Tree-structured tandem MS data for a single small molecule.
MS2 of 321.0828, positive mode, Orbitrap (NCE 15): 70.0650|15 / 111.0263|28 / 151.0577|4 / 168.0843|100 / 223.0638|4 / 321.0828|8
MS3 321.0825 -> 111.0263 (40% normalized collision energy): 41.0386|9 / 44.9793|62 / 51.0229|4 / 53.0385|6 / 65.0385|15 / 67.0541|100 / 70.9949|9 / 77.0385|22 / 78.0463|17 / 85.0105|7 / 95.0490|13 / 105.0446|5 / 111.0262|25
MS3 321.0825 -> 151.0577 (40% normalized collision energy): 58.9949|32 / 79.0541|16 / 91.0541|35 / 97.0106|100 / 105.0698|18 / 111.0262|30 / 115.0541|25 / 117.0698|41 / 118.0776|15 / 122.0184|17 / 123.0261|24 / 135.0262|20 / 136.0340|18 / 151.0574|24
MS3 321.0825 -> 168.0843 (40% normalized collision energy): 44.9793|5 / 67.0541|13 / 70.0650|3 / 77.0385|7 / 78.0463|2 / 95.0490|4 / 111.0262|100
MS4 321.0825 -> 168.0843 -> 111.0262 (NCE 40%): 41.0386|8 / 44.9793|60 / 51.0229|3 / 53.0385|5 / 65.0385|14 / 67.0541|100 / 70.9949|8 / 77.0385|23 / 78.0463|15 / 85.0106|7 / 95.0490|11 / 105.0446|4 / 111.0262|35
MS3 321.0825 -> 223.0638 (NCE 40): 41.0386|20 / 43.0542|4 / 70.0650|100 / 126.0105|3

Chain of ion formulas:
C16H18ClN2OS+ -(C10H11ClN2O)-> C6H7S+
C16H18ClN2OS+ -(C7H7ClN2O)-> C9H11S+
C16H18ClN2OS+ -(C7H4ClNO)-> C9H14NS+ -(C3H7N)-> C6H7S+
C16H18ClN2OS+ -(C5H6S)-> C11H12ClN2O+
adduct	[M+H]+
formula	C16H17ClN2OS
smiles	O=C(Nc1ccccc1Cl)N(CCc1cccs1)C1CC1
